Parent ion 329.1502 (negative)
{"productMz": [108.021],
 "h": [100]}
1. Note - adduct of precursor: [M-H]-
2. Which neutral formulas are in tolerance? C18H22N2O4 (-1.5 ppm), C11H19F5N6 (-5.0 ppm), C10H27ClN6O2S (-9.1 ppm); 49 CHNOPSFCl formulas within 10 ppm
3. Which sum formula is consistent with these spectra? C18H22N2O4
4. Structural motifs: amide; benzene ring; pyridine
5. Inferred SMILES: c1cc(C)c(=O)n(CC(=O)NCCOc2ccc(OCC)cc2)c1
6. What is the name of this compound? N-[2-(4-ethoxyphenoxy)ethyl]-2-(3-methyl-2-oxo-1,2-dihydropyridin-1-yl)acetamide
7. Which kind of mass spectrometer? Bruker timsTOF Pro 2
8. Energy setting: 60 eV
